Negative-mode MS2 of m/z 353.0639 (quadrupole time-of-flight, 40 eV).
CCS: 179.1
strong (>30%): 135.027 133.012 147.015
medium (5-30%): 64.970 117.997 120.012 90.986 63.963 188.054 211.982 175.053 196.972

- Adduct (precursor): [M-H]-
- Molecular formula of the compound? C15H18N2O4S2
- Structure, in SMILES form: O=C(O)CN1CCCN(S(=O)(=O)c2csc3ccccc23)CC1
